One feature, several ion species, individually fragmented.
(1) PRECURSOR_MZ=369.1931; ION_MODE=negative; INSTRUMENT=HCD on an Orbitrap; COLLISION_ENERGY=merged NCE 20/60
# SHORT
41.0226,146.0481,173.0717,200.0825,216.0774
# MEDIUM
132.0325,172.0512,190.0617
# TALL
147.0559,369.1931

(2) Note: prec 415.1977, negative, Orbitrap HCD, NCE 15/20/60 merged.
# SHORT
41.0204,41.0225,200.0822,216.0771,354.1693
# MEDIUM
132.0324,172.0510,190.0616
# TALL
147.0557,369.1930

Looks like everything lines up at 370.2004 from 369.1931 as [M-H]-; 370.1995 from 415.1977 as [M+HCOO]- neutral.
formula: C20H26N4O3
fragments: from the [M+HCOO]- precursor, 369.1930 C20H25N4O3-, 190.0616 C9H8N3O2-, 172.0510 C9H6N3O-, 147.0557 C8H7N2O-, 132.0324 C7H4N2O-
smiles: Cn1c(=O)[nH]c2ccc(C(=O)NC3CCN(C(=O)C4CCCCC4)C3)cc21
